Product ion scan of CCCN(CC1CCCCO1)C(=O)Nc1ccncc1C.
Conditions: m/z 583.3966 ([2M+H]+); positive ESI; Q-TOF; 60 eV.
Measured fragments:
97.065 21 C6H9O+
110.061 5 C6H8NO+
112.114 5 C7H14N+
135.055 97 C7H7N2O+
156.137 8 C9H18NO+
158.155 100 C9H20NO+
184.133 57 C10H18NO2+
292.201 29 C16H26N3O2+
